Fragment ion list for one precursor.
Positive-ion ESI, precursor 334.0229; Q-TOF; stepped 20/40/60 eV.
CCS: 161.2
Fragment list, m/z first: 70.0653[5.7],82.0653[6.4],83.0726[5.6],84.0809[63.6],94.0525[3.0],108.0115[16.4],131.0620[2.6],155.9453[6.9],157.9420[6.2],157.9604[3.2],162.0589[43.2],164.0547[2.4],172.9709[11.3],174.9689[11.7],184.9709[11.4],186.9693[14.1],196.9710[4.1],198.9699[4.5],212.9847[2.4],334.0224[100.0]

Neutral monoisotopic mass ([M+H]+): 334.0229 - 1.0073 = 333.0156 Da
Allowing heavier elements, C11H16BrN3O2S fits at +2.9 ppm (RDBE 5).
Formulas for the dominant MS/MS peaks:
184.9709 C6H6BrN2+, loss of C5H11NO2S
172.9709 C5H6BrN2+, loss of C6H11NO2S
162.0589 C6H12NO2S+, loss of C5H5BrN2
155.9453 C5H3BrN+, loss of C6H14N2O2S
108.0115 C2H6NO2S+, loss of C9H11BrN2
84.0809 C5H10N+, loss of C6H7BrN2O2S
82.0653 C5H8N+, loss of C6H9BrN2O2S
In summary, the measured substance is C1CCN(S(C)(=O)=O)C1CNc1ccc(Br)cn1, of composition C11H16BrN3O2S.
